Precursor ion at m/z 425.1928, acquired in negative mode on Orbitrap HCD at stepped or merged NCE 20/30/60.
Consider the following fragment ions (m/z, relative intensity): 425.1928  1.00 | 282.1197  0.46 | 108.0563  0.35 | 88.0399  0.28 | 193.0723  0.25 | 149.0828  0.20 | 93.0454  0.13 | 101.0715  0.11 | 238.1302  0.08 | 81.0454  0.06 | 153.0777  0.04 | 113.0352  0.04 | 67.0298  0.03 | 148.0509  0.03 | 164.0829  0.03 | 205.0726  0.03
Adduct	[M-H]-
Formula	C21H26N6O4
Name	His-[D-2-ME-Trp]-Ala
Smiles	Cc1[nH]c2ccccc2c1CC(NC(=O)C(N)Cc1cnc[nH]1)C(=O)NC(C)C(=O)O
